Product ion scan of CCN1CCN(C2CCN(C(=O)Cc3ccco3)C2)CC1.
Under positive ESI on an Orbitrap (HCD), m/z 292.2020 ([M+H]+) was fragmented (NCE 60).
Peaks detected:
strong (>30%): 70.0650 [C4H8N+] 81.0333 [C5H5O+] 96.0443 [C5H6NO+]
medium (5-30%): 68.0493 [C4H6N+] 72.0807 [C4H10N+] 97.0759 [C5H9N2+] 112.0994 [C6H12N2+] 115.1229 [C6H15N2+]
